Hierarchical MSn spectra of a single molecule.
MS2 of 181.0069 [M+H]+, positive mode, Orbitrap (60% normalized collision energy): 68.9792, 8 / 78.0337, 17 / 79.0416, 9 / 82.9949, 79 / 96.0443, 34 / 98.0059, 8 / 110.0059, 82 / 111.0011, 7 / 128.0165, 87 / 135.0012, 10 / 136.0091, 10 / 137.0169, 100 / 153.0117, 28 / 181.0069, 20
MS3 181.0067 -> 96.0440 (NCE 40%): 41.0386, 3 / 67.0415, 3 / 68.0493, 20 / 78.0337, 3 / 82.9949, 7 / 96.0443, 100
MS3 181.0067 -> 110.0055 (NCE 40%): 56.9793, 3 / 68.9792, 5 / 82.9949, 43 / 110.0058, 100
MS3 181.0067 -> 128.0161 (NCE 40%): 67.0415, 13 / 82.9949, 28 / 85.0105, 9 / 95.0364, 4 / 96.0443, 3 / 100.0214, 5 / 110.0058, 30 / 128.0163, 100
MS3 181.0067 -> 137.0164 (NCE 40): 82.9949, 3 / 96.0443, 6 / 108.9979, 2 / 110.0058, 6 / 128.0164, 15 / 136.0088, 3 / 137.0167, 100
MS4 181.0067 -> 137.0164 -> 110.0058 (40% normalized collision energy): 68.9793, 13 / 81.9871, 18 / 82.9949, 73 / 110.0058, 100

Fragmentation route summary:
C7H5N2O2S+ -(CO2)-> C6H5N2S+ -(CHN)-> C5H4NS+
{"formula": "C7H4N2O2S", "smiles": "O=C(O)c1ccnc2ncsc12"}
